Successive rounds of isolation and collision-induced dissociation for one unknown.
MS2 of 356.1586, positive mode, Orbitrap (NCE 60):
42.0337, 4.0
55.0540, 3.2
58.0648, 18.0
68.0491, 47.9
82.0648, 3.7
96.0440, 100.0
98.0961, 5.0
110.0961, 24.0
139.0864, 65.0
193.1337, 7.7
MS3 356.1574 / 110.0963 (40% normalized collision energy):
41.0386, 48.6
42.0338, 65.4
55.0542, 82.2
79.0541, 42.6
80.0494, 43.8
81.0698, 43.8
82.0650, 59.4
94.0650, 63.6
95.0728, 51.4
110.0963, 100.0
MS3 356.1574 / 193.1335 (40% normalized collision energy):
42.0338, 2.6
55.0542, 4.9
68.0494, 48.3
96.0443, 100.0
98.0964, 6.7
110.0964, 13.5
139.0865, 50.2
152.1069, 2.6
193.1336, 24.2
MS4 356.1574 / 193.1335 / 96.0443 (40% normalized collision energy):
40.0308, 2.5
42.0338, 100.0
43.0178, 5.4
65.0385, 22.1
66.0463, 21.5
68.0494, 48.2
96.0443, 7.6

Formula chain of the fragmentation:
C17H21F3N3O2+, minus C10H9F3N2O2 gives C7H12N+
C17H21F3N3O2+, minus C6H4F3NO gives C11H17N2O+, minus C6H11N gives C5H6NO+
ADDUCT	[M+H]+
FORMULA	C17H20F3N3O2
SMILES	Cc1cc(CN2CCCC(COc3ncccc3C(F)(F)F)C2)on1
